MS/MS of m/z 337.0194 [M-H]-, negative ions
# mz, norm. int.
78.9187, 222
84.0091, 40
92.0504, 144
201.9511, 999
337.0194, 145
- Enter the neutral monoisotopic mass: 338.0266
- MolecularFormula: C14H15BrN2O3
- Major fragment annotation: 201.9511 C6H5BrNO2-, 92.0504 C6H6N-, 84.0091 C3H2NO2-, 78.9187 Br-
- Which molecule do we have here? 5-bromo-N-[1-hydroxy-3-(pyridin-4-yl)propan-2-yl]-3-methylfuran-2-carboxamide
- Best-matching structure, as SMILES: Cc1cc(Br)oc1C(=O)NC(CO)Cc1ccncc1
- Which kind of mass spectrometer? Bruker timsTOF Pro 2
- Collision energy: stepped 20/40/60 eV
- CCS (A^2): 171.7
